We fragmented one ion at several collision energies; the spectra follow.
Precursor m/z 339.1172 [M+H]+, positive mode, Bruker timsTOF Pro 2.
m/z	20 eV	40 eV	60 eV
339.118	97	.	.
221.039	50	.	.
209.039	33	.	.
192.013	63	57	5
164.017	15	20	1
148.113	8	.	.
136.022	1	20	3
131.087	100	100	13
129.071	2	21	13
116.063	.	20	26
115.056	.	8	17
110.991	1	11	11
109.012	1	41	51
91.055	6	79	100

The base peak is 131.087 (C10H11+) when the collision energy is low and 91.055 (C7H7+) when it is high.
Q: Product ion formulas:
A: 192.013 C9H6NO2S+; 164.017 C8H6NOS+; 136.022 C7H6NS+; 131.087 C10H11+; 129.071 C10H9+; 116.063 C9H8+; 115.056 C9H7+; 91.055 C7H7+
Q: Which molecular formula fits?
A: C19H18N2O2S
Q: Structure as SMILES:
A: O=C(Cc1coc(-c2cccs2)n1)NCC1CC1c1ccccc1
Q: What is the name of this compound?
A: N-[(2-phenylcyclopropyl)methyl]-2-[2-(thiophen-2-yl)-1,3-oxazol-4-yl]acetamide
